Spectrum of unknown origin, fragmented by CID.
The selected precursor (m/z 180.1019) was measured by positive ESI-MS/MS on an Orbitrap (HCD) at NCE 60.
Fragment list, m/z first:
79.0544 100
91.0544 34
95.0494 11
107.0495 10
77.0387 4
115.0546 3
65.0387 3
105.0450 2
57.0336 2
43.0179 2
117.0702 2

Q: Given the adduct [M+H]+, what is the neutral mass? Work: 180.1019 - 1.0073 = 179.0946 Da.
2 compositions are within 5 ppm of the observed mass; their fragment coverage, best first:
C10H13NO2 0.0 ppm, 97%
C5H14ClN5 +4.7 ppm, 6%
m/z 79.0544 is explained by C10H13NO2 as C6H7+; no subformula of C5H14ClN5 matches it.
Most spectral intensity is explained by C10H13NO2; it sits at 0.0 ppm with RDBE 5.
Given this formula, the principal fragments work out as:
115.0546 C9H7+, loss of CH7NO2
91.0544 C7H7+, loss of C3H7NO2; benzyl/tropylium
79.0544 C6H7+, loss of C4H7NO2
77.0387 C6H5+, loss of C4H9NO2; phenyl
Candidate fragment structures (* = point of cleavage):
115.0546 *C(C)C(*)c1ccccc1
91.0544 *C(*)c1ccccc1
79.0544 *c1ccccc1
77.0387 *c1ccccc1
Conclusion: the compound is c1ccc(C(N)C(C)C(=O)O)cc1, formula C10H13NO2.
